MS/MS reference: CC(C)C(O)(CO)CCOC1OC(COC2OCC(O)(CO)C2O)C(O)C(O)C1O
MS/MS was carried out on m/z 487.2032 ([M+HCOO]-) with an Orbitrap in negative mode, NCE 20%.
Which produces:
mz,Abundance %
89.024,5
101.024,4
131.034,2
149.045,14
191.055,2
293.086,2
309.154,5
441.196,100
